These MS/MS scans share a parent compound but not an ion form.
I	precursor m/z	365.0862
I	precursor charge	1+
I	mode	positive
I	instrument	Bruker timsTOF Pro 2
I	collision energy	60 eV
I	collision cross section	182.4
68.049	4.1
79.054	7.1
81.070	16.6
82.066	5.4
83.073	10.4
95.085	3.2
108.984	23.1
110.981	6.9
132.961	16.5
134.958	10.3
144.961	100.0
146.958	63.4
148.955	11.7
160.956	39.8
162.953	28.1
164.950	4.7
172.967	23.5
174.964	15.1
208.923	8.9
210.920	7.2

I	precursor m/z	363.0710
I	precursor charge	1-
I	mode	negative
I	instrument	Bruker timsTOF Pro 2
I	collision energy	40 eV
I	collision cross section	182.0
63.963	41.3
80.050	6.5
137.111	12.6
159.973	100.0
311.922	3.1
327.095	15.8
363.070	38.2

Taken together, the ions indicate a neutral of 364.0789 from 365.0862 as [M+H]+; 364.0783 from 363.0710 as [M-H]-.
- Identify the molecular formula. C15H22Cl2N2O2S
- Note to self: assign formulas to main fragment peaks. from the [M-H]- precursor, 327.095 C15H20ClN2O2S-; 80.050 C5H6N-; 63.963 O2S-
- Structure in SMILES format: C1C(NS(=O)(=O)c2ccc(Cl)cc2Cl)CC(C)(C)NC1(C)C
